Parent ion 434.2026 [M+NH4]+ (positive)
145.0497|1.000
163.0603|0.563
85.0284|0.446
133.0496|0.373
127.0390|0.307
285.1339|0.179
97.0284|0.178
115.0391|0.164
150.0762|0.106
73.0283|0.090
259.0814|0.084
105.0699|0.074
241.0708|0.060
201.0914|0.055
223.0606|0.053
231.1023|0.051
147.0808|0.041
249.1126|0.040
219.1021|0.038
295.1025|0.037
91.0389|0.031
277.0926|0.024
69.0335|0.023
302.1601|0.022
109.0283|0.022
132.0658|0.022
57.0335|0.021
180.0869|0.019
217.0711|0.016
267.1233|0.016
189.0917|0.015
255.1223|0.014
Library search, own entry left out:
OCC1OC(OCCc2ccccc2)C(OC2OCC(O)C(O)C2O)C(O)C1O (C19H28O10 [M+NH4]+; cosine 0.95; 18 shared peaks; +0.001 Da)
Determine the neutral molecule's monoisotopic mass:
416.1682
Write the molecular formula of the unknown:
C19H28O10
So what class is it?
Carbohydrates and carbohydrate conjugates
How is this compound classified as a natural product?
Shikimates and Phenylpropanoids > Phenylethanoids (C6-C2) > Phenylethanoids
Substructure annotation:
alcohol; glycoside; benzene ring
Predicted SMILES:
OC1COC(OCC2OC(OCCc3ccccc3)C(O)C(O)C2O)C(O)C1O
Which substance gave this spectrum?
2-Phenylethyl beta-primeveroside
Which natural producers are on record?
Rhodiola sacra, Rhodiola chrysanthemifolia and 8 more
Instrument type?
Orbitrap ID-X
CE:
NCE 20%
